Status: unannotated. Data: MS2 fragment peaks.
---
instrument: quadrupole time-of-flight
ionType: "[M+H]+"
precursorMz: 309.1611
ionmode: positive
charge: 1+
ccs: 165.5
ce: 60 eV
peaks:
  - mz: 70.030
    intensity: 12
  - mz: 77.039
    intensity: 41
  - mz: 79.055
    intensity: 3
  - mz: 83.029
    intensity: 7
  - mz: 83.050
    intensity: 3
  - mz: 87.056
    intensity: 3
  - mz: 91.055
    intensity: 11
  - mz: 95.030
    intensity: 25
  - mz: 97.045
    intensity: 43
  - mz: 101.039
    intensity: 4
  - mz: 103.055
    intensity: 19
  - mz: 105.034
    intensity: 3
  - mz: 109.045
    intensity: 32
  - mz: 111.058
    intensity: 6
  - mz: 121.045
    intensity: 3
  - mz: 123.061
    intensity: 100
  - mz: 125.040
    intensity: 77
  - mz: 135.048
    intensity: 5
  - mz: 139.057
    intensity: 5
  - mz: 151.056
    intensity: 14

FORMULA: C16H21FN2O3
SMILES: CC1(C)COCC1NC(=O)N1CCOc2cc(F)ccc2C1
